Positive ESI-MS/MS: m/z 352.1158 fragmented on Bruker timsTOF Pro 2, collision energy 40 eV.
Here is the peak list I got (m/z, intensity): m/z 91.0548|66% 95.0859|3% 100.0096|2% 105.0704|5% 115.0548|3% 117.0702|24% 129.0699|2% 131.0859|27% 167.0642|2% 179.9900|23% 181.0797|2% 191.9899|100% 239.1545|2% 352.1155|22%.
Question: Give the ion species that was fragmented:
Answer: [M+H]+
Question: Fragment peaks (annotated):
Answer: 191.9899 C4H6N3O2S2+, 131.0859 C10H11+, 91.0548 C7H7+
Question: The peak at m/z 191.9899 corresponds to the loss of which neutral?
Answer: C12H16
Question: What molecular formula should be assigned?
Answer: C16H21N3O2S2
Question: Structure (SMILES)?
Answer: NS(=O)(=O)c1cnc(N2CCCCC2CCc2ccccc2)s1
